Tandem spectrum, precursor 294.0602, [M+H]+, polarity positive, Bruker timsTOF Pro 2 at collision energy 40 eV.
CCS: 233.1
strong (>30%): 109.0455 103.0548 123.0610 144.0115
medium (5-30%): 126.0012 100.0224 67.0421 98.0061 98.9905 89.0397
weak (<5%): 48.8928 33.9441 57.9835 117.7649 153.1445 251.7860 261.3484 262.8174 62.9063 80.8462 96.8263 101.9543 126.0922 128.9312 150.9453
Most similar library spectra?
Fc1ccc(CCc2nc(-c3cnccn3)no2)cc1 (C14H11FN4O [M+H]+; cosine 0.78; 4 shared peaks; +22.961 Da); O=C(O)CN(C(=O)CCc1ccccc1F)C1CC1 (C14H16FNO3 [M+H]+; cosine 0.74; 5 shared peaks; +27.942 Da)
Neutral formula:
C14H12FNO3S
Precursor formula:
C14H13FNO3S+
Please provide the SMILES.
O=C(CCc1ccc(F)cc1)Nc1cc(C(=O)O)cs1
